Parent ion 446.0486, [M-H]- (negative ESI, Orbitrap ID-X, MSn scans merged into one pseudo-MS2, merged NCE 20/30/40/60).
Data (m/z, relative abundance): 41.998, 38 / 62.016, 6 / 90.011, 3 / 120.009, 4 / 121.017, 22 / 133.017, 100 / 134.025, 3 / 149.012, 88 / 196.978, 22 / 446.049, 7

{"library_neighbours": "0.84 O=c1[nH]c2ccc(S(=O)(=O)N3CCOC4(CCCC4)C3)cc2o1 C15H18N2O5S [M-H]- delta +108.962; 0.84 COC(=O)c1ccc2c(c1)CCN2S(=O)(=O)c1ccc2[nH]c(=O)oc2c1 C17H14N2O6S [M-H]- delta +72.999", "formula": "C19H17N3O6S2", "smiles": "COc1ccc(CN(c2nccs2)S(=O)(=O)c2ccc3[nH]c(=O)oc3c2)c(OC)c1"}
